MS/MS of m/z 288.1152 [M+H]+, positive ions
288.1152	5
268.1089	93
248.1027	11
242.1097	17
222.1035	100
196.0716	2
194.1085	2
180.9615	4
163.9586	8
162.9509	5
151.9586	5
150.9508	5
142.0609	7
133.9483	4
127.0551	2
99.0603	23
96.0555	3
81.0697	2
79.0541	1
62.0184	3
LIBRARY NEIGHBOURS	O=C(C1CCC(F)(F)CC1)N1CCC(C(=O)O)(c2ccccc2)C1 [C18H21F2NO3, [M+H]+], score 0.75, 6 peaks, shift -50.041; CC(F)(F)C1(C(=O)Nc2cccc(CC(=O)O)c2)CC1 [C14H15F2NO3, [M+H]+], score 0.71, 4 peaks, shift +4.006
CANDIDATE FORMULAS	C9H20Cl2FN5 (-0.2 ppm), C12H15F2N3O3 (-0.8 ppm), C17H18ClNO (+0.8 ppm), C7H16ClF2N7O (+2.2 ppm), C9H16F3N3O4 (-4.8 ppm); 15 CHNOPSFCl formulas within 5 ppm
FORMULA	C12H15F2N3O3
FRAGMENTS	268.1089 C12H15FN3O3+, 248.1027 C12H14N3O3+, 242.1097 C11H14F2N3O+, 222.1035 C11H13FN3O+, 142.0609 C5H8N3O2+, 99.0603 C6H8F+
GROUPS	carboxylic acid, amide, pyrazole
SMILES	O=C(O)Cn1cc(NC(=O)C2CCC(F)(F)CC2)cn1
INSTRUMENT	Orbitrap ID-X
COLLISION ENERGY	NCE 30%
